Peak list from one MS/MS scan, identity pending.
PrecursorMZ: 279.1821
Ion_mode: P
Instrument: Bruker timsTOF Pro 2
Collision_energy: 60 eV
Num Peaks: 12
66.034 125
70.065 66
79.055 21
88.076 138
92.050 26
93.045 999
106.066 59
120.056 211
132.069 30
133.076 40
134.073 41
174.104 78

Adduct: [M+H]+
Fragments: 174.104 C10H12N3+; 134.073 C7H8N3+; 120.056 C6H6N3+; 106.066 C7H8N+; 93.045 C5H5N2+; 88.076 C4H10NO+; 70.065 C4H8N+; 66.034 C4H4N+
Formula: C14H22N4O2
Rdbe: 6
Smiles: Cc1nccc(C(=O)NCC(C)(C)N2CCOCC2)n1
